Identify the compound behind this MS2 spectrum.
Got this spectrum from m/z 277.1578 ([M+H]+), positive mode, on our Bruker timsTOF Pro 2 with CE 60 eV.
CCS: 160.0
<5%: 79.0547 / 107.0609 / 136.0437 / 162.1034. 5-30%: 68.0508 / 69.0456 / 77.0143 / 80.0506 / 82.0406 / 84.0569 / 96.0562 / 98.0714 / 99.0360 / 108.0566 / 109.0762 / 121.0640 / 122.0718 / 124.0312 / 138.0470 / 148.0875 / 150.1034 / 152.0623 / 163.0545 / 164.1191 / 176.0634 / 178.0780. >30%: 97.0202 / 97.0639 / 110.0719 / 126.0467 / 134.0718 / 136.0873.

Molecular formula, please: C13H17FN6
Structure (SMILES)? Cn1cnnc1CC1CCN(c2ncc(F)cn2)CC1
